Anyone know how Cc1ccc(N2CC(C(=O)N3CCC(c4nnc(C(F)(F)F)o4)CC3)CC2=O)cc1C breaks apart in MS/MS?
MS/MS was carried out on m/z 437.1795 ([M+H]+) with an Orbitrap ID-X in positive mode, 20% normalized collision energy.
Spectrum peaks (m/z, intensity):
strong (>30%): 134.0962 [C9H12N+] 284.1006 304.0905 [C12H13F3N3O3+] 437.1790 [C21H24F3N4O3+]
medium (5-30%): 258.1209
